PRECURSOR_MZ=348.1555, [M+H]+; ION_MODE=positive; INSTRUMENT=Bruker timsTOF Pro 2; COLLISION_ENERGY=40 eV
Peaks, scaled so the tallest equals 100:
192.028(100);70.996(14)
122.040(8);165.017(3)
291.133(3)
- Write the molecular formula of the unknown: C18H22FN3OS
- What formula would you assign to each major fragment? 192.028 C10H7FNS+
- Determine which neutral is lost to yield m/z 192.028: C8H16N2O
- Give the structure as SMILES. CCC1(CC)CNC(=O)C1NCc1csc(-c2ccc(F)cc2)n1
- State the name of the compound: 4,4-diethyl-3-({[2-(4-fluorophenyl)-1,3-thiazol-4-yl]methyl}amino)pyrrolidin-2-one
